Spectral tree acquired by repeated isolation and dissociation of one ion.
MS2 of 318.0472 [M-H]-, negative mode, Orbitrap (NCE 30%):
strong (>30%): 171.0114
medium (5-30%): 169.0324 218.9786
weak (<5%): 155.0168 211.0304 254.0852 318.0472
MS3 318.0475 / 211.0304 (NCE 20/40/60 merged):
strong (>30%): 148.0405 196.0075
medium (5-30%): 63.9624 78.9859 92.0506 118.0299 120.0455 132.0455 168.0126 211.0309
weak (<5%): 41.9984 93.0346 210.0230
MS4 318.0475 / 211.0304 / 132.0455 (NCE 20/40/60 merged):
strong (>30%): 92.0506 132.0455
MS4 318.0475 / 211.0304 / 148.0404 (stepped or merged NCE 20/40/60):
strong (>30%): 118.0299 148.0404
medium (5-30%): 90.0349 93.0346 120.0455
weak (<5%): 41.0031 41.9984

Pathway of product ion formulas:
C12H16NO5S2-, minus C3H7O2S gives C9H9NO3S-
Elemental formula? C12H17NO5S2
Enter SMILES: CS(=O)(=O)c1ccc(S(=O)(=O)NC2(CO)CCC2)cc1
